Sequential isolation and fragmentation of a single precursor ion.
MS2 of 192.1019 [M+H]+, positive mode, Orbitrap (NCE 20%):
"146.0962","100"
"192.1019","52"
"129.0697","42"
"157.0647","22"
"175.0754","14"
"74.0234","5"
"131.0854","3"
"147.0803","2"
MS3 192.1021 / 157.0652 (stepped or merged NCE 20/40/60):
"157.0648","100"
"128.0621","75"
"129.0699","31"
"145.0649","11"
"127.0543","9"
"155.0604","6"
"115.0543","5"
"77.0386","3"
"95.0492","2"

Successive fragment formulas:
C11H14NO2+, minus H5NO gives C11H9O+
Q: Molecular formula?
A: C11H13NO2
Q: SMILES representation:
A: O=C(O)C1CCC(c2ccccc2)N1
